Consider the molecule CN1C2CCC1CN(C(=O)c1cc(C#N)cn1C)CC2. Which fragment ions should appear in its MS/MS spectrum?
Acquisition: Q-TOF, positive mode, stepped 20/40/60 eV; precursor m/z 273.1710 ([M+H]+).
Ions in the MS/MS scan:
strong (> 30 %):
133.0406 273.1727
medium (5–30 %):
78.0342 98.0969 105.0453 167.1188
weak (≤ 5 %):
124.1128
CCS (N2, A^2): 168.7
